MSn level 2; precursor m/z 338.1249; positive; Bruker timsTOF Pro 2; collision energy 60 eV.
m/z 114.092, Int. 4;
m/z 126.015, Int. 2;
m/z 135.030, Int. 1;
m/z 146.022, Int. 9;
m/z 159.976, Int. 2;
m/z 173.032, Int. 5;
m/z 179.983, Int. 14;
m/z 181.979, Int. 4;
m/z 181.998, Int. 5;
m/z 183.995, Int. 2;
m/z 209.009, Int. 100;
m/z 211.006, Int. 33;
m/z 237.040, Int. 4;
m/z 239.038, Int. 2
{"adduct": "[M+H]+", "formula": "C14H19ClF3N3O", "precursor_ion": "C14H20ClF3N3O+", "fragments": "237.040 C9H9ClF3N2+, 209.009 C7H5ClF3N2+, 181.998 C6H4ClF3N+, 179.983 C6H2ClF3N+, 173.032 C7H4F3N2+, 146.022 C6H3F3N+, 114.092 C6H12NO+", "smiles": "OC1CCN(CCCNc2ncc(C(F)(F)F)cc2Cl)CC1"}
